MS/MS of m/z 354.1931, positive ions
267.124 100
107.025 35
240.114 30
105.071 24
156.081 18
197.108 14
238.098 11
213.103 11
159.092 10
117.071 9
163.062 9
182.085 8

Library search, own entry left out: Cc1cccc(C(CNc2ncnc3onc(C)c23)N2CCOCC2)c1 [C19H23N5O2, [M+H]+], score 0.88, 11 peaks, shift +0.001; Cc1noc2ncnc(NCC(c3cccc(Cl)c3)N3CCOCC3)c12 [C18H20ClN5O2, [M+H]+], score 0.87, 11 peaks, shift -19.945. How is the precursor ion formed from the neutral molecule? [M+H]+. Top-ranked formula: C19H23N5O2. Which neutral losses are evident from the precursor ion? C4H9NO (morpholine) to 267.124. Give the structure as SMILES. Cc1ccc(C(CNc2ncnc3onc(C)c23)N2CCOCC2)cc1. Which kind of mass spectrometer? Bruker timsTOF Pro 2. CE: 40 eV. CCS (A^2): 187.0.
